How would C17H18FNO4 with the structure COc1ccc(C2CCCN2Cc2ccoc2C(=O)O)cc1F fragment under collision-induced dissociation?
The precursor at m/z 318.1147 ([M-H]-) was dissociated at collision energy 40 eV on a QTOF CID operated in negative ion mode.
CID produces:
intense [>30%]: 124.0328 [C7H5FO-] 125.0403 [C7H6FO-] 137.0410 [C8H6FO-] 176.0524 [C10H7FNO-] 177.0592
moderate [5-30%]: 120.0450 [C7H6NO-] 122.0609 [C7H8NO-] 136.0196
CCS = 175.6
